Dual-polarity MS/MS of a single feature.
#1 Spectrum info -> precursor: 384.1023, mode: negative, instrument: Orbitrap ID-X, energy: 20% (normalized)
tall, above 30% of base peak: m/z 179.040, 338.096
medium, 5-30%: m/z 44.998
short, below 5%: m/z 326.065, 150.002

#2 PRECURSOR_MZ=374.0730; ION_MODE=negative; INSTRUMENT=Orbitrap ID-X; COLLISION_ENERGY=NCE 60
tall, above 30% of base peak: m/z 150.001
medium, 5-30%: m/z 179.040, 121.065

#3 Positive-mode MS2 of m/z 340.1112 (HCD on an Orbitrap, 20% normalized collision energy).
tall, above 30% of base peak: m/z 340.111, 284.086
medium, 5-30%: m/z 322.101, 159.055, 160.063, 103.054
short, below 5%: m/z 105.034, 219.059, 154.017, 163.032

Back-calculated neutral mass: 339.1041 from 384.1023 as [M+HCOO]-, 339.1036 from 374.0730 as [M+Cl]-, 339.1039 from 340.1112 as [M+H]+.
1. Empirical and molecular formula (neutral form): C18H17N3O2S
2. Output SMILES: CCC(=O)Nc1ccc(SCc2nnc(-c3ccccc3)o2)cc1
3. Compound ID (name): N-(4-{[(5-PHENYL-1,3,4-OXADIAZOL-2-YL)METHYL]SULFANYL}PHENYL)PROPANAMIDE
